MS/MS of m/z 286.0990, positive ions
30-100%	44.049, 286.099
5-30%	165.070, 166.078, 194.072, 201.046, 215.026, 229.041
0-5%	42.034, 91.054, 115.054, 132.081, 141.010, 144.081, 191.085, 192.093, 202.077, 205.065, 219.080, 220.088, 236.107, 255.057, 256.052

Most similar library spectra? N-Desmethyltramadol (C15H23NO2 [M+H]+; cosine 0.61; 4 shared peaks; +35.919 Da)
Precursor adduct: [M+H]+
Candidate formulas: C17H16ClNO (-1.1 ppm), C15H12FN3O2 (+1.3 ppm), C7H16FN5O4S (+3.6 ppm), C7H19N5O3S2 (-4.2 ppm); 15 CHNOPSFCl formulas within 5 ppm
Which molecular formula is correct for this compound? C17H16ClNO
SMILES: O1c2ccccc2C2CN(C)CC2c2cc(Cl)ccc21
Compound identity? Asenapine
Instrument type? Orbitrap ID-X
Collision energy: merged NCE 20/45/60
